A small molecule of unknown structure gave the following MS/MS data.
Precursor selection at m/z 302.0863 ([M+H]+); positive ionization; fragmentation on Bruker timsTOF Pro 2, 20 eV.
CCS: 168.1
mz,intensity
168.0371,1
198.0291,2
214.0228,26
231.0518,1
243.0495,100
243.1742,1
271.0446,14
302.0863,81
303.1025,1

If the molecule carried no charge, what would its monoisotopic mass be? 301.0787. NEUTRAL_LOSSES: CH5N (methylamine) to 271.0446. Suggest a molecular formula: C11H10F3N5O2. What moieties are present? amide; imidazole; trifluoromethyl. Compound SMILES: CNC(=O)CNC(=O)c1nc(C(F)(F)F)n2ccncc12. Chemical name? N-methyl-2-{[3-(trifluoromethyl)imidazo[1,5-a]pyrazin-1-yl]formamido}acetamide.
